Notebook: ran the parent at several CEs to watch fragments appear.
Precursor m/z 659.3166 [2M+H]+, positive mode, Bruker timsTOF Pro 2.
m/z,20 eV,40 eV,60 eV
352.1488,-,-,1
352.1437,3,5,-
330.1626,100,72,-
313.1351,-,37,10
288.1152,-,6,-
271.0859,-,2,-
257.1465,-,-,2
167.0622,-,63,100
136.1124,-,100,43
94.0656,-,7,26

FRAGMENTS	313.1351 C18H18FN2O2+; 136.1124 C9H14N+; 94.0656 C6H8N+
FORMULA	C18H20FN3O2
SMILES	CC(C)N(C(=O)CNc1ccc(F)c(C(N)=O)c1)c1ccccc1
